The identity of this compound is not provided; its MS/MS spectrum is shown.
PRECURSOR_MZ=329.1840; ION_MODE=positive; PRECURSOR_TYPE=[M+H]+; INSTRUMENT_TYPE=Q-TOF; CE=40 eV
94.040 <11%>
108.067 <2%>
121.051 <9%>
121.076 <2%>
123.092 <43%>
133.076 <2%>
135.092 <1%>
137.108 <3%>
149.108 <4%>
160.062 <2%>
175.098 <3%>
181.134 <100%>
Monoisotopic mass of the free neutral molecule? 328.1760. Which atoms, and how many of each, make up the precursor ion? C15H21N8O+. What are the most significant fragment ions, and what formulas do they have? 181.134 C10H17N2O+, 149.108 C9H13N2+, 123.092 C7H11N2+. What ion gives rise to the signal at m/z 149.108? C9H13N2+. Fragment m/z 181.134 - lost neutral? C5H4N6. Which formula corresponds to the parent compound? C15H20N8O. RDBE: 10. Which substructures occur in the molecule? methoxy; aniline nitrogen; imidazole. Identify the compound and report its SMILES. COCCn1ccnc1C1N(c2nccn3nnnc23)CC1(C)C.
